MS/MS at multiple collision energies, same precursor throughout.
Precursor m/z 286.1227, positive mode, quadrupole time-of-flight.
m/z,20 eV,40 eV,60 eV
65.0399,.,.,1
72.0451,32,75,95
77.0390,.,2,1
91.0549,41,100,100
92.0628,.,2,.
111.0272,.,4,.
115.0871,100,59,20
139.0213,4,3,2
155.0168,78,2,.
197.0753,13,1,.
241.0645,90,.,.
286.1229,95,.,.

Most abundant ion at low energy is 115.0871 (C5H11N2O+); at high energy it is 91.0549 (C7H7+).
1. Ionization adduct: [M+H]+
2. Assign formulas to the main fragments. 241.0645 C10H13N2O3S+, 197.0753 C9H13N2OS+, 155.0168 C7H7O2S+, 115.0871 C5H11N2O+, 91.0549 C7H7+, 72.0451 C3H6NO+
3. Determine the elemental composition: C12H19N3O3S
4. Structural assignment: Cc1ccccc1S(=O)(=O)NCCNC(=O)N(C)C
